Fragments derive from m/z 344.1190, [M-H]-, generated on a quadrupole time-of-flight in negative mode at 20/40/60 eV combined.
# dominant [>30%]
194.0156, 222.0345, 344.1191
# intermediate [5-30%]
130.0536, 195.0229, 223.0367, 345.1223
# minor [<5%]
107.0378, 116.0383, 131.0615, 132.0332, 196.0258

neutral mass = 345.1259
precursor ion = C16H18N5O2S-
fragments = 222.0345 C9H8N3O2S-, 195.0229 C8H7N2O2S-, 130.0536 C8H6N2-
formula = C16H19N5O2S
rdbe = 10
groups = tertiary amine, sulfonamide, benzene ring, pyrazole
smiles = Cc1cc(C)n(C2CN(CC3=Nc4ccccc4S(=O)(=O)N3)C2)n1
